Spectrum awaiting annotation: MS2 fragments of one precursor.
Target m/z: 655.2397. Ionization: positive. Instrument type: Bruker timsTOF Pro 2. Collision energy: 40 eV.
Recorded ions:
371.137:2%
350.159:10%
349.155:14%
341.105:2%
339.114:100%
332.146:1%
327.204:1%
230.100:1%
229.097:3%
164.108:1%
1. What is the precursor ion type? [2M+Na]+
2. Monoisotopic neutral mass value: 316.1245
3. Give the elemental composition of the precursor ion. C34H40N4NaO4S2+
4. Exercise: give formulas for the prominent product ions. 339.114 C17H20N2NaO2S+
5. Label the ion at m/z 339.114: C17H20N2NaO2S+
6. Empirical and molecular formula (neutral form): C17H20N2O2S
7. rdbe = 9
8. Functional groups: amide, methoxy, benzene ring, thiazole
9. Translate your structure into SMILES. c1nc(COC)c(C(=O)NC2CC(C)(C)c3ccccc32)s1
